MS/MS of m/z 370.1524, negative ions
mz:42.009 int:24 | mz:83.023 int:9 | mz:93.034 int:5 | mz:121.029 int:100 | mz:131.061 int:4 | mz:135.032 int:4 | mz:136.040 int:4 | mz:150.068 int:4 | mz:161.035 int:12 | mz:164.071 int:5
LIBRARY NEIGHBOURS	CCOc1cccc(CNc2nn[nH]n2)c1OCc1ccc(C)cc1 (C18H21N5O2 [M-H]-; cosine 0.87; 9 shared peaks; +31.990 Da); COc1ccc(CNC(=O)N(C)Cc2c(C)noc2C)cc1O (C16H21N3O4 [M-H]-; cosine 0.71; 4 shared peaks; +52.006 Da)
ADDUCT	[M+HCOO]-
CANDIDATE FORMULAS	C9H21ClFN9O (+0.1 ppm), C17H19N5O2 (+1.0 ppm), C17H27NOS2 (+2.4 ppm), C15H24N3O3P (-4.1 ppm), C12H19F4N5O (+5.0 ppm); 15 CHNOPSFCl formulas within 5 ppm
FORMULA	C17H19N5O2
PRECURSOR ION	C18H20N5O4-
SMILES	c1ccc(CNc2nn[nH]n2)c(OCc2ccccc2)c1OCC
INSTRUMENT	Orbitrap ID-X
COLLISION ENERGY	NCE 60
